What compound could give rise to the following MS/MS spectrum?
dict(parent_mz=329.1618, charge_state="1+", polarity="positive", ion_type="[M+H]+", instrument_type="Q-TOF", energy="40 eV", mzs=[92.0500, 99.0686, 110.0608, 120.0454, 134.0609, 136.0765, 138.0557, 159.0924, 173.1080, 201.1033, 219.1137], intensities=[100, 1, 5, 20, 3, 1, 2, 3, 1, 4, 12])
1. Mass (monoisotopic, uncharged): 328.1535
2. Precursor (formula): C17H21N4O3+
3. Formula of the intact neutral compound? C17H20N4O3
4. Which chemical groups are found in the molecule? amide, pyridine, morpholine
5. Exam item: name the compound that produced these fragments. (2R,3S)-3-(3-cyclopropyl-1,2,4-oxadiazol-5-yl)-2-methyl-4-(6-methylpyridine-2-carbonyl)morpholine
6. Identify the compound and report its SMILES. Cc1cccc(C(=O)N2CCOC(C)C2c2nc(C3CC3)no2)n1
